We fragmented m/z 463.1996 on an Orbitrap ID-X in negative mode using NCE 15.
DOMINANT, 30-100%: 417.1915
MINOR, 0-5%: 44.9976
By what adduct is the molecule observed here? [M+HCOO]-. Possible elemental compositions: C17H26N10OS (+0.5 ppm), C18H31ClF4N2O2 (+0.9 ppm), C15H28FN8O3P (+1.9 ppm), C24H26N4O3 (+2.2 ppm); 62 CHNOPSFCl formulas within 5 ppm. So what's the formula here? C24H26N4O3. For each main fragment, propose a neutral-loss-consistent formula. 417.1915 C24H25N4O3-. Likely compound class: Pyrazoles. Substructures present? amide, methoxy, benzene ring, indole, pyrazole. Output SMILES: COc1ccc(-c2n[nH]c(C)c2CC(=O)NCCc2c[nH]c3ccc(OC)cc23)cc1.
